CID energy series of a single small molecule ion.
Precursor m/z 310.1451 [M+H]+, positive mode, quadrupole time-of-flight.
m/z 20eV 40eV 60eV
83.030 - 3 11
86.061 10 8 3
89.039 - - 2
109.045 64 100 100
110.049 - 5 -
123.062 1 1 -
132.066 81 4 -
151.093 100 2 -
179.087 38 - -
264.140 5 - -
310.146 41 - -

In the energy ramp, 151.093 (C10H12F+) starts as the base peak and 109.045 (C7H6F+) ends as it.
Question: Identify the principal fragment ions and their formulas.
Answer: 179.087 C11H12FO+, 151.093 C10H12F+, 132.066 C5H10NO3+, 109.045 C7H6F+, 86.061 C4H8NO+
Question: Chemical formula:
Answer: C16H20FNO4
Question: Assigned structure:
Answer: CC(CCc1cccc(F)c1)C(=O)N1CCOC(C(=O)O)C1
